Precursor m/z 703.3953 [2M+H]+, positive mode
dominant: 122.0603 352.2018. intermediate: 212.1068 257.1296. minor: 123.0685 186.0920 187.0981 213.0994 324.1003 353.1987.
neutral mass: 351.1947
formula: C21H25N3O2
fragments: 352.2018 C21H26N3O2+; 257.1296 C15H17N2O2+; 122.0603 C7H8NO+
smiles: c1cc(OC)cc2c(C3CCN(C(=O)c4c(C)ccn4C)CC3)c[nH]c12
instrument: Bruker timsTOF Pro 2
collision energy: 40 eV
ccs: 277.1
